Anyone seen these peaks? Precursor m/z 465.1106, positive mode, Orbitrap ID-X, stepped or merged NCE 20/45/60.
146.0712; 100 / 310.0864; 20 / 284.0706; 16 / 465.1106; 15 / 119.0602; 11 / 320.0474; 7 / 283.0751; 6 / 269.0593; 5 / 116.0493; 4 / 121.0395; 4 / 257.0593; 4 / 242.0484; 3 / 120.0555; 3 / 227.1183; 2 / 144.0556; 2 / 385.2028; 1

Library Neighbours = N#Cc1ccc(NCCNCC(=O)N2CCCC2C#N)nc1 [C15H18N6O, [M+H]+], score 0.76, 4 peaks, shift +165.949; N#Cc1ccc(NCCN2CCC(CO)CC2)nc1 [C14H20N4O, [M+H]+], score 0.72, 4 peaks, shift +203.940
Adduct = [M+H]+
Formula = C22H18Cl2N8
Fragments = 320.0474 C14H12Cl2N5+, 284.0706 C14H11ClN5+, 283.0751 C15H12ClN4+, 269.0593 C14H10ClN4+, 146.0712 C8H8N3+, 119.0602 C7H7N2+
Class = Pyrimidines and pyrimidine derivatives
Groups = nitrile, benzene ring, pyridine, imidazole, pyrimidine, aryl chloride
Smiles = Cc1cnc(-c2cnc(NCCNc3ccc(C#N)cn3)nc2-c2ccc(Cl)cc2Cl)[nH]1
